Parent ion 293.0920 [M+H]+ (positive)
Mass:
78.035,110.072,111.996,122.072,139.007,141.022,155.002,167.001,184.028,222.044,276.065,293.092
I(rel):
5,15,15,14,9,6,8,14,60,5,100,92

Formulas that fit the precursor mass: C12H13ClN6O (+2.7 ppm), C9H19ClF2N2O2S (+8.0 ppm), C11H14F2N2O5 (-8.1 ppm); 49 CHNOPSFCl formulas within 10 ppm. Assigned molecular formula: C12H13ClN6O. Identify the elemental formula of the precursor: C12H14ClN6O+. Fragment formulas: 276.065 C12H11ClN5O+, 184.028 C7H7ClN3O+, 111.996 C5H3ClN+. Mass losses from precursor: H3N (ammonia) to 276.065. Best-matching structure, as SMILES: NC(=O)c1cnc(N2CCC(c3nnc[nH]3)C2)c(Cl)c1. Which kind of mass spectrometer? Bruker timsTOF Pro 2. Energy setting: stepped 20/40/60 eV. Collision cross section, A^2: 164.8.
